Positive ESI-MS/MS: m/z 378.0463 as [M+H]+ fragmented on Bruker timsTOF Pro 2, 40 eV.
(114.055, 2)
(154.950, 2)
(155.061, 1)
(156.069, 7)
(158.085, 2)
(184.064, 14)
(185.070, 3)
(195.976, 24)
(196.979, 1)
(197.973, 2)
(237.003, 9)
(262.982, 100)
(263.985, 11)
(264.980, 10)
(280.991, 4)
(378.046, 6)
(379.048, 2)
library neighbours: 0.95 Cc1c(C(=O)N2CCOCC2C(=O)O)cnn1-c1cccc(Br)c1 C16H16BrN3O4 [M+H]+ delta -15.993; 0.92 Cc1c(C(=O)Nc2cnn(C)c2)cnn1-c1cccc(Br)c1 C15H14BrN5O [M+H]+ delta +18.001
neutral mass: 377.0375
formula: C16H16BrN3O3
rdbe: 10
groups: carboxylic acid, amide, benzene ring, pyrazole, aryl bromide
smiles: Cc1c(C(=O)N(CC(=O)O)C2CC2)cnn1-c1cccc(Br)c1
